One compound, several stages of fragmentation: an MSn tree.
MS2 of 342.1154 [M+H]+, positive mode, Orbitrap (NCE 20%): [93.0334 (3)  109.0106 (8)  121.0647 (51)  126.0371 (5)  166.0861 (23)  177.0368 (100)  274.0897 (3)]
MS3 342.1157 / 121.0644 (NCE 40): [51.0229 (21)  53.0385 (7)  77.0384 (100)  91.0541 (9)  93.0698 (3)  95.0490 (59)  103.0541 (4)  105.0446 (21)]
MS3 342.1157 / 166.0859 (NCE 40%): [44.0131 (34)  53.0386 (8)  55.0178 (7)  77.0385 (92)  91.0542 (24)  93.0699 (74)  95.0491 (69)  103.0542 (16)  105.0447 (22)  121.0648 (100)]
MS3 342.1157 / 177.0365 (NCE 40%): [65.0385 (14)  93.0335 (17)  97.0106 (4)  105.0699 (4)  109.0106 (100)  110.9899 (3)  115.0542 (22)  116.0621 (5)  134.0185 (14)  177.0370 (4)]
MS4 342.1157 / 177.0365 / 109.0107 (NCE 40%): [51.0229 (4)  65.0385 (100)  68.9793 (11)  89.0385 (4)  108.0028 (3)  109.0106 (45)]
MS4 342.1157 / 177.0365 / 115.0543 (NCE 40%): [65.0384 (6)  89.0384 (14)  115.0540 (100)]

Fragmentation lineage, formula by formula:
C19H20NO3S+, minus C11H11NO2S gives C8H9O+
C19H20NO3S+, minus C10H8OS gives C9H12NO2+
C19H20NO3S+, minus C9H11NO2 gives C10H9OS+, minus C4H4O gives C6H5S+
C19H20NO3S+, minus C9H11NO2 gives C10H9OS+, minus CH2OS gives C9H7+
formula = C19H19NO3S
smiles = CC(Oc1ccccc1)C(=O)NCC(c1ccsc1)c1ccco1
